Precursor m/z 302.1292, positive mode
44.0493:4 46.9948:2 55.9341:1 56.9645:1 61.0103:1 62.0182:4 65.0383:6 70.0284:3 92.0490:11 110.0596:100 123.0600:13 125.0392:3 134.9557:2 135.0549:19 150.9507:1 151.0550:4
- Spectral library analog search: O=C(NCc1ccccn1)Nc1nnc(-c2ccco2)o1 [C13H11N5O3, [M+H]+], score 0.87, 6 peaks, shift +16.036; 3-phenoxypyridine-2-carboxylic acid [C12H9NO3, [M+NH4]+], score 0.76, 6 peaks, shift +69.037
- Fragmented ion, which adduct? [M+H]+
- Possible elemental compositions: C13H20ClF4N (-0.4 ppm), C11H17ClFN7 (+0.4 ppm), C9H24N3O4PS (-2.0 ppm), C16H16FN3O2 (-2.4 ppm); 19 CHNOPSFCl formulas within 5 ppm
- So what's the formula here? C16H16FN3O2
- Neutral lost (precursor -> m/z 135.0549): C9H10FNO
- Tentative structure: O=C(NCc1ccccn1)N1CCOc2cccc(F)c2C1
- Which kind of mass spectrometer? Orbitrap ID-X
- Collision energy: NCE 60%
